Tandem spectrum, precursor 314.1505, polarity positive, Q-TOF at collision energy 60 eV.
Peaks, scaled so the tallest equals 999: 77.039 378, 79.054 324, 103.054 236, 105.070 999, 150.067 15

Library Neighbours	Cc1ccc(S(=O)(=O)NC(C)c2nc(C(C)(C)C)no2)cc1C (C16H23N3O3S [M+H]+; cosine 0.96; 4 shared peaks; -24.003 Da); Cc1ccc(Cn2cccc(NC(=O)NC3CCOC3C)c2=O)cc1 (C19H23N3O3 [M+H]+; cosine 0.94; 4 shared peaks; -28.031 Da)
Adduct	[M+H]+
Neutral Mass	313.1426
Formula	C17H19N3O3
Smiles	O=C(OC)N1CCc2nn(Cc3ccc(C)cc3)c(=O)cc2C1
